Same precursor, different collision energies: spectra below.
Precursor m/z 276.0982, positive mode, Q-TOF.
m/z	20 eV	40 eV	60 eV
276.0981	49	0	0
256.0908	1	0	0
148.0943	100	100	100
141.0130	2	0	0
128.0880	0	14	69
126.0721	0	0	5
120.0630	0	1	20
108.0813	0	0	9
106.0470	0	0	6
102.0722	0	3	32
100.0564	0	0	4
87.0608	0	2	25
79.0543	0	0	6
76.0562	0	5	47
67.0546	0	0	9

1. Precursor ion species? [M+H]+
2. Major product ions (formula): 148.0943 C7H12F2N+; 128.0880 C7H11FN+; 120.0630 C5H8F2N+; 102.0722 C5H9FN+; 87.0608 C5H8F+
3. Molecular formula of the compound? C11H15F2N3OS
4. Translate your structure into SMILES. CC1CN(CC(=O)Nc2nccs2)CCC1(F)F
